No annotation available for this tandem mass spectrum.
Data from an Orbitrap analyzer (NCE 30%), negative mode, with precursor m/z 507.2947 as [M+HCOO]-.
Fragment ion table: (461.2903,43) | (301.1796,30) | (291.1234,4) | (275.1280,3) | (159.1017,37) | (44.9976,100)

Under [M+HCOO]-, neutral M equals 507.2947 - 44.9982 = 462.2965 Da.
5 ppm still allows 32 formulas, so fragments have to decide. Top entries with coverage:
C17H40F2N6O6 -2.7 ppm, 97%
C25H44F2O3S -3.1 ppm, 97%
C21H35FN10O -3.1 ppm, 97%
C27H42O6 -3.6 ppm, 100%
C23H38F4N4O -3.6 ppm, 86%
Highest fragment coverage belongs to C27H42O6, which deviates by -3.6 ppm and has RDBE 7.
Product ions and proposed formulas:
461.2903 C27H41O6-, loss of formic acid from the adduct (CH2O2)
301.1796 C19H25O3-, loss of C9H18O5
159.1017 C8H15O3-, loss of C20H28O5
Substructures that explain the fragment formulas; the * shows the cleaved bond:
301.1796 *C1CC=C2C3=C(CCC21C)C1(C)CC(O)C(O)CC1C(=O)C3
159.1017 *C(C)(O)C(O)CCC(C)(C)O
The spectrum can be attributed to Podecdysone B, C27H42O6, CC(C)(O)CCC(O)C(C)(O)C1CC=C2C3=C(CCC21C)C1(C)CC(O)C(O)CC1C(=O)C3.
Is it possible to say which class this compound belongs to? Lipids and lipid-like molecules / Steroids and steroid derivatives
Reported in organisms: Niedenzuella multiglandulosa
